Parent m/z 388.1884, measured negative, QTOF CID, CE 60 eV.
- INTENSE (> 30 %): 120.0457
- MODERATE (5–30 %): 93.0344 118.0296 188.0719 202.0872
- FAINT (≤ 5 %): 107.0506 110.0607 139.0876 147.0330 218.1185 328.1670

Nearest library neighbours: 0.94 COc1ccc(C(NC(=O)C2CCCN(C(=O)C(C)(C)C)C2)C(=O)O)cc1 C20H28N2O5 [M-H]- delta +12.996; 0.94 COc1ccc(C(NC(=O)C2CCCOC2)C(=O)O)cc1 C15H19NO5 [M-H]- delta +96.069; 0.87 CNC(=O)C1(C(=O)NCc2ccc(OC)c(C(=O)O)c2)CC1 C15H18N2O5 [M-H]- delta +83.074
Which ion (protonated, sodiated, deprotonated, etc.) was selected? [M-H]-
Determine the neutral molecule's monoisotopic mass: 389.1951
Based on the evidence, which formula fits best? C20H27N3O5
Formula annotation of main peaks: 328.1670 C18H22N3O3-; 218.1185 C13H16NO2-; 202.0872 C12H12NO2-; 188.0719 C11H10NO2-; 120.0457 C7H6NO-; 118.0296 C7H4NO-; 93.0344 C6H5O-
2D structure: COc1ccc(C(NC(=O)C2CCCN(C(=O)N3CCCC3)C2)C(=O)O)cc1
